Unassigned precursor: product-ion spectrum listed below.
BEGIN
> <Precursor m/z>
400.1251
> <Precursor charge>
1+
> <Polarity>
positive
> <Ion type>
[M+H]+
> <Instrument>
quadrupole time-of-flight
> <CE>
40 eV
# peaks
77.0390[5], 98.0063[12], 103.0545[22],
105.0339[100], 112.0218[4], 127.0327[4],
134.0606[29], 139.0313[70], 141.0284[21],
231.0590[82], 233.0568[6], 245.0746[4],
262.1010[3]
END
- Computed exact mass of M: 399.1172
- Determine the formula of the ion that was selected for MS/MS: C21H23ClN3OS+
- MS2 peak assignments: 231.0590 C12H11N2OS+; 139.0313 C8H8Cl+; 134.0606 C8H8NO+; 105.0339 C7H5O+; 103.0545 C8H7+
- Annotation, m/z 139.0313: C8H8Cl+
- What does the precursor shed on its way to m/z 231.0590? C9H12ClN
- Which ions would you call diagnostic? 105.0339 = benzoyl; 77.0390 = phenyl
- Determine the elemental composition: C21H22ClN3OS
- Unsaturation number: 12
- functional_groups: amide; tertiary amine; benzene ring; thiazole; aryl chloride
- Best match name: N-{[4-({[1-(2-chlorophenyl)ethyl](methyl)amino}methyl)-1,3-thiazol-2-yl]methyl}benzamide
- Inferred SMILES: CC(c1ccccc1Cl)N(C)Cc1csc(CNC(=O)c2ccccc2)n1
